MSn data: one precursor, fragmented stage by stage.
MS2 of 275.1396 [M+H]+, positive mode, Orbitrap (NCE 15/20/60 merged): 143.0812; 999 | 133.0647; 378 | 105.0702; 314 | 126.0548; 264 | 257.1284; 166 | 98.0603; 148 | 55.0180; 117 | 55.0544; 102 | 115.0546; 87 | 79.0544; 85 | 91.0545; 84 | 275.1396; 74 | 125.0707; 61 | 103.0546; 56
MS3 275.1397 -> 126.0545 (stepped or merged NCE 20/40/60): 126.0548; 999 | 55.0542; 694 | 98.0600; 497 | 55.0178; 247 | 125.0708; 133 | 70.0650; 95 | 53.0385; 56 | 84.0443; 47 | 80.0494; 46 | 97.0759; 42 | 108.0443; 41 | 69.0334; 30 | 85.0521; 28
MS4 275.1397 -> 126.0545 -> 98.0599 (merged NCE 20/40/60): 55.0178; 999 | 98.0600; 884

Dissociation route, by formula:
C15H19N2O3+ -(C9H11NO)-> C6H8NO2+ -(CO)-> C5H8NO+
Candidate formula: C15H18N2O3
Structural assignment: O=C1CC(C(=O)NC2c3ccccc3CC2O)CCN1
